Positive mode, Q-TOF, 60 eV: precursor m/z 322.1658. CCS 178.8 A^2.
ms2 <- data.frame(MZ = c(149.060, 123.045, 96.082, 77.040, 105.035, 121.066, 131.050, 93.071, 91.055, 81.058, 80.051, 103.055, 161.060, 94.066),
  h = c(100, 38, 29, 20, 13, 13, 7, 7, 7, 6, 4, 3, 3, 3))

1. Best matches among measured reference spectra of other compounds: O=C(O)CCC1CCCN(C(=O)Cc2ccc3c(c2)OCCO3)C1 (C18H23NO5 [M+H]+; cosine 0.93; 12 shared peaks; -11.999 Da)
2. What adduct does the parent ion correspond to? [M+H]+
3. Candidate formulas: C13H19F4N5 (+2.7 ppm), C17H23NO5 (+2.8 ppm), C16H24N3O2P (-6.5 ppm), C18H24FNOS (+7.0 ppm); 24 CHNOPSFCl formulas within 10 ppm
4. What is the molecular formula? C17H23NO5
5. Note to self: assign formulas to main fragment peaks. 149.060 C9H9O2+, 123.045 C7H7O2+, 96.082 C6H10N+
6. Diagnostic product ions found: 91.055 = benzyl/tropylium; 77.040 = phenyl
7. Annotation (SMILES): COCC1(O)CCN(C(=O)Cc2ccc3c(c2)OCCO3)CC1
